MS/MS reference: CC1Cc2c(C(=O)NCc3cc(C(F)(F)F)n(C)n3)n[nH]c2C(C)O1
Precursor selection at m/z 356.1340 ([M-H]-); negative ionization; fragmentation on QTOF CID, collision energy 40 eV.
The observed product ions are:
         m/z  intensidade   atribuição
--------------------------------------
    107.0608          100      C6H7N2-
    151.0902            3
    204.0389            8   C7H5F3N3O-
    312.1065           40 C13H13F3N5O-
    356.1323            2 C15H17F3N5O2-
Ion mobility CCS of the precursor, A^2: 198.1
